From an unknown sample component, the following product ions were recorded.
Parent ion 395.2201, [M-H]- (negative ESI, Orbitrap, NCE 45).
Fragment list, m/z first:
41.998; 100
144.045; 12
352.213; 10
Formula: C21H28N6O2
Smiles: NC(=O)c1cc(C2CCCN(C(=O)c3ccc(N4CCCCCC4)nc3)C2)[nH]n1
